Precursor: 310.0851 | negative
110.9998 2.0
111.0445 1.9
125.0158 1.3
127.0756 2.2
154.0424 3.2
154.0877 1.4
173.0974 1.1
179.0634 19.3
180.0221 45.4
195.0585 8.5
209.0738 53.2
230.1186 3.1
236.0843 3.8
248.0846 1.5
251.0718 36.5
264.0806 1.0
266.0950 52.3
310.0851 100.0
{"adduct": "[M-H]-", "formula": "C15H18ClNO4", "fragments": "266.0950 C14H17ClNO2-; 251.0718 C13H14ClNO2-; 236.0843 C13H15ClNO-; 209.0738 C12H14ClO-; 195.0585 C11H12ClO-; 180.0221 C9H7ClNO-; 179.0634 C11H12Cl-; 154.0424 C8H9ClN-", "smiles": "CN(CC(=O)O)C(=O)C1(c2ccc(Cl)cc2)CCOCC1", "instrument": "Bruker timsTOF Pro 2", "collision_energy": "20 eV", "ccs": "172.7"}
